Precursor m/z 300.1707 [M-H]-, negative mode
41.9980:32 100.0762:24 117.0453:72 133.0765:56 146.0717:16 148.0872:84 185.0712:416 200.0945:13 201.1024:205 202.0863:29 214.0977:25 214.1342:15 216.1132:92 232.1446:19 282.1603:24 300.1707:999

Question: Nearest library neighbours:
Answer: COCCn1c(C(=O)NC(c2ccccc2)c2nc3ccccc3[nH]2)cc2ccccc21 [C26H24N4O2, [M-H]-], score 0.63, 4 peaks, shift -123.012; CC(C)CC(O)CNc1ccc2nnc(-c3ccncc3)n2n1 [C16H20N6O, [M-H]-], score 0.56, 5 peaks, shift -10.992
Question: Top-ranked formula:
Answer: C17H23N3O2
Question: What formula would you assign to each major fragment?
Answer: 216.1132 C12H14N3O-, 201.1024 C12H13N2O-, 185.0712 C11H9N2O-, 148.0872 C8H10N3-, 133.0765 C8H9N2-
Question: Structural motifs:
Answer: amide; benzene ring
Question: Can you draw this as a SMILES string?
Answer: CCCCC(=O)NN=C(C)c1cccc(NC(=O)C2CC2)c1
Question: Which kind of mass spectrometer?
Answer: Orbitrap ID-X
Question: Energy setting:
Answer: stepped or merged NCE 20/45/60
